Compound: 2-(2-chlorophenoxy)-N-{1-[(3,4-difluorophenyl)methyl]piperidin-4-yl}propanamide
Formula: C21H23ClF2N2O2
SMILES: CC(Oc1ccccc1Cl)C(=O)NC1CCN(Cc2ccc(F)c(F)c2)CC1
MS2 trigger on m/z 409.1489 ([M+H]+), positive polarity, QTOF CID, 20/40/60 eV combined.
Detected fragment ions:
  409.1513 -> 100
  282.1547 -> 4
  210.1099 -> 21
  209.1014 -> 2
  208.0944 -> 2
  155.0263 -> 2
  127.0362 -> 71
  82.0659 -> 5
Ion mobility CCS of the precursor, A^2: 193.4
